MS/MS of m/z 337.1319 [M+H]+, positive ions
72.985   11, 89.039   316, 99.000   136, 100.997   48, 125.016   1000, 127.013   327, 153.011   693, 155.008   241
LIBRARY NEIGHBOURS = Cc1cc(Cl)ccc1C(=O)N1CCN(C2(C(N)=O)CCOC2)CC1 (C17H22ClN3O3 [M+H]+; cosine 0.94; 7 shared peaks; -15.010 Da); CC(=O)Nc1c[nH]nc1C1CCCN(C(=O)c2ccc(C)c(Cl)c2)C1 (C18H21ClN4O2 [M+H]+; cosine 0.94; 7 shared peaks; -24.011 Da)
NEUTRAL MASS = 336.1241
FORMULA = C17H21ClN2O3
FRAGMENTS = 153.011 C8H6ClO+, 125.016 C7H6Cl+, 89.039 C7H5+
SMILES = CC(=O)N1CCOC2CCN(C(=O)c3ccc(C)cc3Cl)CC21
NAME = 1-[6-(2-chloro-4-methylbenzoyl)-octahydro-2H-pyrido[4,3-b][1,4]oxazin-4-yl]ethan-1-one
INSTRUMENT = Bruker timsTOF Pro 2
COLLISION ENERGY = 60 eV
CCS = 173.3
